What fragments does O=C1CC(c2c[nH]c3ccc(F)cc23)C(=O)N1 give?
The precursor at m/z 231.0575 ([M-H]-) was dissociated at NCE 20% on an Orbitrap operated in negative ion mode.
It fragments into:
big peaks, 30-100%: 189.0464 [C10H6FN2O-] 231.0567 [C12H8FN2O2-] | mid-size peaks, 5-30%: 160.0564 [C10H7FN-] 188.0511 [C11H7FNO-] | small peaks, 0-5%: 41.9982 [CNO-]
